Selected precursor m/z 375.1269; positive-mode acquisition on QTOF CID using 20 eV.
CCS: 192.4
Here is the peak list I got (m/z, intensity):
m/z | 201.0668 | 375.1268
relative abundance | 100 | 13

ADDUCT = [M+H]+
CANDIDATE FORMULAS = C18H16F2N4O3 (+1.5 ppm), C10H23FN6O4S2 (-2.7 ppm), C9H21F2N8O2PS (-4.7 ppm), C13H19FN6O4S (+6.3 ppm); 121 CHNOPSFCl formulas within 10 ppm
FORMULA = C18H16F2N4O3
GROUPS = amide, benzene ring, pyridine, imidazole
SMILES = O=C(NCc1ccc(OC(F)F)cn1)c1ccc2c(c1)[nH]c(=O)n2C1CC1
